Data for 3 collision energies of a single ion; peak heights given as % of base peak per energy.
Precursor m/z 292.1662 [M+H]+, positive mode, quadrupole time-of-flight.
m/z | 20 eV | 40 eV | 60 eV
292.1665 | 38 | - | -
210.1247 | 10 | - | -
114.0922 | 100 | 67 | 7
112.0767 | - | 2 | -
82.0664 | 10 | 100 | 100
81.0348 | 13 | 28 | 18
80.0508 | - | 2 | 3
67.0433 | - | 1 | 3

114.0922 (C6H12NO+) rules the low-energy spectrum, and 82.0664 (C5H8N+) rules the high-energy one.
Write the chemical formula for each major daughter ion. 210.1247 C10H16N3O2+, 114.0922 C6H12NO+, 82.0664 C5H8N+, 81.0348 C5H5O+. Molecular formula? C15H21N3O3. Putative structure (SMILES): COC1CC(C(=O)N(CCC#N)Cc2ccco2)N(C)C1.
